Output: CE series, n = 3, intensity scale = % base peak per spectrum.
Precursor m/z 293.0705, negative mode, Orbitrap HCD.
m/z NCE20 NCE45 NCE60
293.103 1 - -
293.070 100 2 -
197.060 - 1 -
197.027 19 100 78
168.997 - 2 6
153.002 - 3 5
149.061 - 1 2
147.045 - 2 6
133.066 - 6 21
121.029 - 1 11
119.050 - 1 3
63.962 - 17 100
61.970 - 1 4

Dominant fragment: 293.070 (C12H13N4O3S-) at low energy, 63.962 (O2S-) at high energy.
- Anyone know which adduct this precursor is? [M-H]-
- Annotate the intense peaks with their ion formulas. 197.027 C9H9O3S-, 133.066 C9H9O-, 63.962 O2S-
- State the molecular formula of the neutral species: C12H14N4O3S
- SMILES: Cn1nncc1NS(=O)(=O)c1ccc2c(c1)CCCO2
